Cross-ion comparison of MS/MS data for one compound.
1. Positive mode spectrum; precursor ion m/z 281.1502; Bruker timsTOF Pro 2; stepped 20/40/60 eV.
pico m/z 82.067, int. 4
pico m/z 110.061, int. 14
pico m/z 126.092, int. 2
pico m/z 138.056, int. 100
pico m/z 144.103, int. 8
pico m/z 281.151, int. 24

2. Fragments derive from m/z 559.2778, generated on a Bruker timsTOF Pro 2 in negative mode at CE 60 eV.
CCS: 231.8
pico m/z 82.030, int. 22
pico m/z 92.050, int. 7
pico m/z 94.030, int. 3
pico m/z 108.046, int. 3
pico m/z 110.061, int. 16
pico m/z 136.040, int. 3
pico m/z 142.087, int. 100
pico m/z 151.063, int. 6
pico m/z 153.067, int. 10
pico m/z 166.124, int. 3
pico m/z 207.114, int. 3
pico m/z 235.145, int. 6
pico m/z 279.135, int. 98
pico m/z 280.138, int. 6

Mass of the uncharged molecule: 280.1429 from 281.1502 as [M+H]+; 280.1425 from 559.2778 as [2M-H]-.
Formula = C14H20N2O4
Fragments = from the [2M-H]- precursor, 279.135 C14H19N2O4-; 153.067 C7H9N2O2-; 142.087 C7H12NO2-; 110.061 C6H8NO-; 82.030 C4H4NO-
Smiles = Cc1cc(CCC(=O)N2CCC(CC(=O)O)CC2)no1
